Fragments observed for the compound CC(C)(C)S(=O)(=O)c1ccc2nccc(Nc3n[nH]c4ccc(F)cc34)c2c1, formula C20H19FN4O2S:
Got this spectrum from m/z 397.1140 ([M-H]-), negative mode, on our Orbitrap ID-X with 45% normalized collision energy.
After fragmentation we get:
**++ [5 to 30%]** 341.050, 120.025 [C7H3FN-], 397.112 [C20H18FN4O2S-], 293.083, 290.060
**+++ [over 30%]** 276.080, 291.067, 277.088
